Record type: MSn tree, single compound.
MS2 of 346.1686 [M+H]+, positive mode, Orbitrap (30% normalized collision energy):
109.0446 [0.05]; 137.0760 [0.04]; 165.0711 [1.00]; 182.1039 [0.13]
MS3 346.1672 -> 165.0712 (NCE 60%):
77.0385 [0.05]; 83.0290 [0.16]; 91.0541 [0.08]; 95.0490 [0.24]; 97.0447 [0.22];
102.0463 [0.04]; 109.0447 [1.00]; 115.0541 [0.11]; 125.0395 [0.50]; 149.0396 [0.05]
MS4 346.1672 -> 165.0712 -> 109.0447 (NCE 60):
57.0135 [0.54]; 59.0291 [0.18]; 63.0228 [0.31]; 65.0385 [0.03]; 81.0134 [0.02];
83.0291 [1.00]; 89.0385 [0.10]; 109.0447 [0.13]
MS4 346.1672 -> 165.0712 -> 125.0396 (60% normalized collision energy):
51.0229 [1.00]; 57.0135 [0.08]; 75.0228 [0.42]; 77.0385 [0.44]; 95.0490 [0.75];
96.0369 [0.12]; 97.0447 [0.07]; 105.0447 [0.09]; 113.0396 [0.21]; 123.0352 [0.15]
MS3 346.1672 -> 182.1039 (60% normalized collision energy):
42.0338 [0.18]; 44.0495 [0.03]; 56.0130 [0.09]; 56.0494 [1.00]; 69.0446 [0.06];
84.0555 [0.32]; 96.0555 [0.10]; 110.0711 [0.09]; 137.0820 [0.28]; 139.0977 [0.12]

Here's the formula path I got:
C17H21FN5O2+ -(C7H11N5O)-> C10H10FO+ -(C3H4O)-> C7H6F+
C17H21FN5O2+ -(C7H11N5O)-> C10H10FO+ -(C3H4)-> C7H6FO+
C17H21FN5O2+ -(C10H9FO)-> C7H12N5O+
What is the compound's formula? C17H20FN5O2. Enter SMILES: Cc1nc2n(n1)CCN(C(=O)NC1CCCOc3cc(F)ccc31)C2.
